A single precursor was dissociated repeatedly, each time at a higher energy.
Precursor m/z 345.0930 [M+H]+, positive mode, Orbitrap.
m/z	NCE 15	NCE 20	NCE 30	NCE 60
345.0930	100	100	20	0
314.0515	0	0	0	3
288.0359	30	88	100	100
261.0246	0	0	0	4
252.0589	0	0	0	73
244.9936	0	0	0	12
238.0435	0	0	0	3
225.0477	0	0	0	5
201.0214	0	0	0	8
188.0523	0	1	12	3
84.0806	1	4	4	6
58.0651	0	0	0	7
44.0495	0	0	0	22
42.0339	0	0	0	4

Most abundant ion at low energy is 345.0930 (C17H18ClN4S+); at high energy it is 288.0359 (C14H11ClN3S+).
Fragments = 288.0359 C14H11ClN3S+, 252.0589 C14H10N3S+, 244.9936 C12H6ClN2S+, 44.0495 C2H6N+
Formula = C17H17ClN4S
Smiles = CN1CCN(c2ncnc3scc(-c4ccccc4Cl)c23)CC1
